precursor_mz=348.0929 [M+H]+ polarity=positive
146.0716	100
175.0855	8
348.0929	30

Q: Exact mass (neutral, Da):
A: 347.0852
Q: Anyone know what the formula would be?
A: C15H14FN5O2S
Q: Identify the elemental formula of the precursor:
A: C15H15FN5O2S+
Q: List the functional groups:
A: aniline nitrogen; sulfonamide; benzene ring; aryl fluoride
Q: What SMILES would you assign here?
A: Cc1ccc(-n2cnnn2)cc1NS(=O)(=O)c1cccc(F)c1C
Q: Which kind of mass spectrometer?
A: Bruker timsTOF Pro 2
Q: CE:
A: 20 eV
Q: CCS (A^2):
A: 183.7
